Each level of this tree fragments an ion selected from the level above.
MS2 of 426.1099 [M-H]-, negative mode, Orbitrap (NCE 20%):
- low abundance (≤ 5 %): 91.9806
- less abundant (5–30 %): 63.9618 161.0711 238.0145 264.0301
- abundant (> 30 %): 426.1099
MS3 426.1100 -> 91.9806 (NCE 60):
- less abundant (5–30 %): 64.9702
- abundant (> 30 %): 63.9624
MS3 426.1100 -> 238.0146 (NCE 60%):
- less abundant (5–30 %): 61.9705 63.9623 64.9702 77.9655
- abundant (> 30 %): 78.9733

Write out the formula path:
C19H19F3N3O3S- -(C18H17F3N2O)-> CH2NO2S-
FORMULA: C19H20F3N3O3S
SMILES: Cc1nn(CCNS(=O)(=O)Cc2ccc(C(F)(F)F)cc2)c(C)c1-c1ccco1
